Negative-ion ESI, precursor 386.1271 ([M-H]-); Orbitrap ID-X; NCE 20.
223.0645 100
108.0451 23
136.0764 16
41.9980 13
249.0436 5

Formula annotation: C20H22ClN3O3. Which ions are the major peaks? 249.0436 C12H10ClN2O2-, 223.0645 C11H12ClN2O-, 136.0764 C8H10NO-, 108.0451 C6H6NO-, 41.9980 CNO-. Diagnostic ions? 41.9980 = cyanate. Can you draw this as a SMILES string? CCOc1ccccc1NC(=O)NCC1CC(=O)N(c2ccc(Cl)cc2)C1.
